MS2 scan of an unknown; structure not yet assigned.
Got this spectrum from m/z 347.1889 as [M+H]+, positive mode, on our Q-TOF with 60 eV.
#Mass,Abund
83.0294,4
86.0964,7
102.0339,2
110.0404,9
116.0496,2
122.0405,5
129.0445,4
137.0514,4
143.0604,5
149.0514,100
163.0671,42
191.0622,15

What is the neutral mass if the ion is [M+H]+? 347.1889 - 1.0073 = 346.1816 Da.
10 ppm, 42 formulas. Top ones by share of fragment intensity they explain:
C11H23FN10S +1.3 ppm, 90%
C18H23FN4O2 +3.2 ppm, 95%
C13H21F3N8 -7.2 ppm, 90%
C18H23FN4O2 is favoured by the fragmentation data (+3.2 ppm; RDBE 9).
Fragment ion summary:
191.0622 C10H8FN2O+, loss of C8H16N2O
163.0671 C9H8FN2+, loss of C9H16N2O2
149.0514 C8H6FN2+, loss of C10H18N2O2
143.0604 C9H7N2+, loss of C9H17FN2O2
137.0514 C7H6FN2+, loss of C11H18N2O2
129.0445 C8H5N2+, loss of C10H19FN2O2
86.0964 C5H12N+, loss of C13H12FN3O2
Result: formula C18H23FN4O2, SMILES CC(C)(C)C1CC(NC(=O)CCc2nc3c(F)cccc3[nH]2)C(=O)N1
